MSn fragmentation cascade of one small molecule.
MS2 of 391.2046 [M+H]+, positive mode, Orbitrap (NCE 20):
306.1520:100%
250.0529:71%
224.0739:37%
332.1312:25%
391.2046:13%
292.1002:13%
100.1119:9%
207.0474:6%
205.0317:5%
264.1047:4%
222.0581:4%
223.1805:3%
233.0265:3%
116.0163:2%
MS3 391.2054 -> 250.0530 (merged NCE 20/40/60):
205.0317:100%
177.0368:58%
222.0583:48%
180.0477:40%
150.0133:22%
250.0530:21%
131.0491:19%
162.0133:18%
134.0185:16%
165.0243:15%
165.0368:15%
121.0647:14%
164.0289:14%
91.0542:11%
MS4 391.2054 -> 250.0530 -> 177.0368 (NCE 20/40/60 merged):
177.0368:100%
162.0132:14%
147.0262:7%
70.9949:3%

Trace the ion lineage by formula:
C21H31N2O3S+ -(C9H19N)-> C12H12NO3S+ -(C2H3NO2)-> C10H9OS+
- Molecular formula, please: C21H30N2O3S
- Structure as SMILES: COc1ccccc1C1C(C(=O)NC(C)C)SCC(=O)N1C1CCCCC1
